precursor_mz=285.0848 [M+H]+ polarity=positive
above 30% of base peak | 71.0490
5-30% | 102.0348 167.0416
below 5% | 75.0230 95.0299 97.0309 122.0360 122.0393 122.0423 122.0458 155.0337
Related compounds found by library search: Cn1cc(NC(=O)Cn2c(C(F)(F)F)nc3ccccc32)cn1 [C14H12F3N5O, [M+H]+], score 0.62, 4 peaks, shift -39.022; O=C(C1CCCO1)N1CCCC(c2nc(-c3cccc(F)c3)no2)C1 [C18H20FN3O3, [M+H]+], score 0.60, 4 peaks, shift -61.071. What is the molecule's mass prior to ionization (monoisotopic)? 284.0773. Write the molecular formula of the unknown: C13H11F3N2O2. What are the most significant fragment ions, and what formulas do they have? 167.0416 C8H5F2N2+, 71.0490 C4H7O+. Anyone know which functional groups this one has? benzene ring; trifluoromethyl. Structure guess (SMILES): FC(F)(F)c1ccccc1-c1noc(C2CCCO2)n1. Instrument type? Bruker timsTOF Pro 2. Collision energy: 60 eV. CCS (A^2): 151.8.
